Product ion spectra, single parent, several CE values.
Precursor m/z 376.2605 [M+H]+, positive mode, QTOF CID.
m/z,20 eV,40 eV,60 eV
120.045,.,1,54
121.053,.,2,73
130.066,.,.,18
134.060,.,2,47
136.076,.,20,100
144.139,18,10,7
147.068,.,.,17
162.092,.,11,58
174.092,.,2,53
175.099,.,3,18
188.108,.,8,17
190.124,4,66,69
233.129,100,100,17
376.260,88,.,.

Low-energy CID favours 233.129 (C13H17N2O2+), whereas high-energy CID favours 136.076 (C8H10NO+).
Question: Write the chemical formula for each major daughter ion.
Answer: 233.129 C13H17N2O2+, 190.124 C12H16NO+, 188.108 C12H14NO+, 175.099 C11H13NO+, 174.092 C11H12NO+, 162.092 C10H12NO+, 147.068 C9H9NO+, 144.139 C8H18NO+
Question: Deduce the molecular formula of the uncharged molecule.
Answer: C21H33N3O3
Question: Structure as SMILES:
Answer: CCCC1(CO)CCN(C(=O)NC2CCN(c3ccccc3OC)CC2)C1
